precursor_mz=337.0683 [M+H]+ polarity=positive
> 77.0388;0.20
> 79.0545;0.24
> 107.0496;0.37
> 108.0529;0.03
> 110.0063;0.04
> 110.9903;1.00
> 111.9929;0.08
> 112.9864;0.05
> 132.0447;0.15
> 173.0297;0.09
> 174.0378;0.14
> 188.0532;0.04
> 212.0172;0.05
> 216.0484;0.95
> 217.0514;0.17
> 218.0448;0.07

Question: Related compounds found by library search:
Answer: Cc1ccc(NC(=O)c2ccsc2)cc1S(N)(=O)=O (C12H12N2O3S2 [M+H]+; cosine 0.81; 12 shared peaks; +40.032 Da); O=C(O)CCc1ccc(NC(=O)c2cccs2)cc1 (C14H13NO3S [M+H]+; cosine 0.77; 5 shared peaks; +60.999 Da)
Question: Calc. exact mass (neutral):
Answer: 336.0602
Question: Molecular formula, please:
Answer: C15H16N2O3S2
Question: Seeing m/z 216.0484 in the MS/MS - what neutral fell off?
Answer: C3H7NO2S
Question: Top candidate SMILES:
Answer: Cc1c(NC(=O)c2ccsc2)cccc1S(=O)(=O)NC1CC1
Question: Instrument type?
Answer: Bruker timsTOF Pro 2
Question: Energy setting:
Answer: 40 eV
Question: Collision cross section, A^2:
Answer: 179.8
